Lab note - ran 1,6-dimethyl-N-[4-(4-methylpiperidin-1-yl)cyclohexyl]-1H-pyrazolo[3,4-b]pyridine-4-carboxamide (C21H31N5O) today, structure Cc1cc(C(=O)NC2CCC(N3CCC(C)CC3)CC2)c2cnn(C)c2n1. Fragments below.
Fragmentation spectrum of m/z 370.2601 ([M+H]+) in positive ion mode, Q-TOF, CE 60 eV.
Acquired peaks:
strong (>30%): 191.093 148.088 146.072
medium (5-30%): 174.067 119.061 105.045 100.113 81.070 79.055
weak (<5%): 133.064 121.077 120.056 118.053 118.040 92.050 77.039
